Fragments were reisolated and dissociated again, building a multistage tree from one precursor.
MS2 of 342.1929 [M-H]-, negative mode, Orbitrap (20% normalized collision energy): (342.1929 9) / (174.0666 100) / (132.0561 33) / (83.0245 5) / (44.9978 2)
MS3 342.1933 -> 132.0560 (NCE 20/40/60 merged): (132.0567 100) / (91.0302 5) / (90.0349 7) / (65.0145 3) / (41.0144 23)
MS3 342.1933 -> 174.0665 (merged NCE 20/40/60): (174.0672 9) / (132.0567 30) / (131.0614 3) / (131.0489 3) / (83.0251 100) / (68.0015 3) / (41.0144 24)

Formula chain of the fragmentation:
C18H24N5O2- -(C11H18N2O2)-> C7H6N3-
C18H24N5O2- -(C9H16N2O)-> C9H8N3O-
Formula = C18H25N5O2
Smiles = C(CC1CCN(C)CC1)NC(=O)Nc1cccc(-c2noc(C)n2)c1
